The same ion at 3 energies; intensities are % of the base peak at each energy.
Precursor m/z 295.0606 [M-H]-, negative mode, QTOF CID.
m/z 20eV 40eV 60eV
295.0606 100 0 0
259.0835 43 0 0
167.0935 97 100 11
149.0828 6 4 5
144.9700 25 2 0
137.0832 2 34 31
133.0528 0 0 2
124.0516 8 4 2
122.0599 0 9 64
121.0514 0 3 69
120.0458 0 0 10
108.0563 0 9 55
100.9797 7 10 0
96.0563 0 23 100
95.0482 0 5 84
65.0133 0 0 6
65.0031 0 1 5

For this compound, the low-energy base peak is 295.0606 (C12H12ClN4O3-) and the high-energy base peak is 96.0563 (C4H6N3-).
fragments: 259.0835 C12H11N4O3-, 167.0935 C7H11N4O-, 137.0832 C6H9N4-, 122.0599 C7H8NO-, 121.0514 C5H5N4-, 120.0458 C7H6NO-, 108.0563 C5H6N3-, 100.9797 C4H2ClO-
formula: C12H13ClN4O3
smiles: Cc1n[nH]c(C2CN(C(=O)c3ccc(Cl)o3)CCO2)n1
